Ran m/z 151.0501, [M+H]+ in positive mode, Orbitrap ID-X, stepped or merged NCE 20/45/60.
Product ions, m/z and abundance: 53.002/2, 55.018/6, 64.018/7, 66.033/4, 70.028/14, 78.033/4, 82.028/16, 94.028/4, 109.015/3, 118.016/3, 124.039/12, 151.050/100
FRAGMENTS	124.039 C6H6NO2+; 94.028 C5H4NO+; 82.028 C4H4NO+; 66.033 C4H4N+; 64.018 C4H2N+
NEUTRAL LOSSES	CHN (hydrogen cyanide) to 124.039
FORMULA	C7H6N2O2
CLASS	Pyridines and derivatives
GROUPS	methoxy, nitrile, pyridine
SMILES	COc1cc[nH]c(=O)c1C#N
NAME	3-Pyridinecarbonitrile, 1,2-dihydro-4-methoxy-2-oxo-
MAIN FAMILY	Euphorbiaceae
